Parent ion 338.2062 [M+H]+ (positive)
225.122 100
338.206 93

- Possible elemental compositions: C18H28FN3S (+0.4 ppm), C15H26F3N3O2 (+3.6 ppm), C8H23F4N9O (+8.2 ppm); 24 CHNOPSFCl formulas within 10 ppm
- Chemical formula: C15H26F3N3O2
- Top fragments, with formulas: 225.122 C9H16F3N2O+
- Canonical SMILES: CC(C(=O)N1CCCCC1)N1CCN(CC(O)C(F)(F)F)CC1
- Which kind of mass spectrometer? Bruker timsTOF Pro 2
- Which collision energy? 20 eV
- CCS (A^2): 179.4
